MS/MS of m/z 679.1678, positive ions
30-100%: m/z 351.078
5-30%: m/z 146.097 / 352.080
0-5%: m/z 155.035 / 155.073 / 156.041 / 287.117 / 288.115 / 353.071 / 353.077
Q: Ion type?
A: [2M+Na]+
Q: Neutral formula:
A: C17H16N2O3S
Q: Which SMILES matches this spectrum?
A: Cc1ccc2c(c1)N(S(=O)(=O)Cc1noc3ccccc13)CC2
Q: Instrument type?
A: Bruker timsTOF Pro 2
Q: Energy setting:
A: 40 eV
Q: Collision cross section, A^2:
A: 254.2
